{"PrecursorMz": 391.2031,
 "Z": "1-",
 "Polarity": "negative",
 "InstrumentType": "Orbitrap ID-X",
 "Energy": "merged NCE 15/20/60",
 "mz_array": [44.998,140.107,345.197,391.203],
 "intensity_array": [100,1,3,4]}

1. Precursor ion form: [M+HCOO]-
2. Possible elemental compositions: C15H27F5N2O (+1.6 ppm), C20H27FN2O2 (-2.2 ppm), C22H31ClO (-4.2 ppm); 15 CHNOPSFCl formulas within 5 ppm
3. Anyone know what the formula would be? C20H27FN2O2
4. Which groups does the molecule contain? amide; lactam; benzene ring; aryl fluoride
5. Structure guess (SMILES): O=C(CCC1CCCC1)NCC1CC(=O)N(Cc2ccc(F)cc2)C1
